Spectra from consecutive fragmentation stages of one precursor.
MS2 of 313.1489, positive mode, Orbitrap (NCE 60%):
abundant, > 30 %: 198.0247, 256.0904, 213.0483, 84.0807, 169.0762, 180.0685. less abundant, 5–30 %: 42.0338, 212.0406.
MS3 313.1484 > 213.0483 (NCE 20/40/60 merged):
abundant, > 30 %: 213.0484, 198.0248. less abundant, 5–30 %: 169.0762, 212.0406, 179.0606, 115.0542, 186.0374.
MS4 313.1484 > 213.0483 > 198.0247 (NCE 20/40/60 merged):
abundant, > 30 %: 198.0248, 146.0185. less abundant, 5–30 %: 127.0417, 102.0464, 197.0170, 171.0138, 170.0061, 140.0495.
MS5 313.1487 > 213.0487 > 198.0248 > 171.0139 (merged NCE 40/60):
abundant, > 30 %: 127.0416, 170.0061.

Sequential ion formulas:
C17H21N4S+ -(C5H12N2)-> C12H9N2S+ -(CH3)-> C11H6N2S+ -(CHN)-> C10H5NS+
ADDUCT: [M+H]+
FORMULA: C17H20N4S
CLASS: Organoheterocyclic compounds > Benzodiazepines
SMILES: Cc1cc2c(s1)Nc1ccccc1N=C2N1CCN(C)CC1
NAME: olanzapine
